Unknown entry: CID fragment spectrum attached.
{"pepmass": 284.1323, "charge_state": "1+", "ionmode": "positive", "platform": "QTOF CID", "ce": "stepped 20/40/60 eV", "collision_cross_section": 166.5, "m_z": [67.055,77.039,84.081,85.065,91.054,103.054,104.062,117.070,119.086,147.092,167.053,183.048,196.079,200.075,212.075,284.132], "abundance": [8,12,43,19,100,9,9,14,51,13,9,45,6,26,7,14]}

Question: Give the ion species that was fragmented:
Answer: [M+H]+
Question: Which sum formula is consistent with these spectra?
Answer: C14H21NO3S
Question: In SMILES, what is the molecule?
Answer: CC(C)c1ccc(S(=O)(=O)NCC2CCCO2)cc1
Question: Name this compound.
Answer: N-[(oxolan-2-yl)methyl]-4-(propan-2-yl)benzene-1-sulfonamide
